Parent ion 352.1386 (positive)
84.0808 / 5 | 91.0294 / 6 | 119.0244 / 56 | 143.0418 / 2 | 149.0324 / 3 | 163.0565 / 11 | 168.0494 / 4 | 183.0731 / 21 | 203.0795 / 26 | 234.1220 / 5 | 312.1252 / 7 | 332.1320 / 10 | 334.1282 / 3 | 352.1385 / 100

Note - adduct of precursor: [M+H]+
Give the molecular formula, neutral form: C16H16F3N5O
Predicted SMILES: CN(CC1CCc2nc(C(F)(F)F)cn2C1)C(=O)c1c[nH]c(C#N)c1
Which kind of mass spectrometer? Bruker timsTOF Pro 2
Collision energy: stepped 20/40/60 eV
CCS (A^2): 182.6
